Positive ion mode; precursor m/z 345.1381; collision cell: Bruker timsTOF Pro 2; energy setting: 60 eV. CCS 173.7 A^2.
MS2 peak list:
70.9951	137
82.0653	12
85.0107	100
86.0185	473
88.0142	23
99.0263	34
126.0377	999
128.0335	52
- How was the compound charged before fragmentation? [M+H]+
- Exact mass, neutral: 344.1307
- Neutral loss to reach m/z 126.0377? C11H13N3O2
- Best-fit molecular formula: C17H20N4O2S
- Please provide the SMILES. Cc1nc(CNC(=O)NCCOc2ccc(CC#N)cc2)sc1C
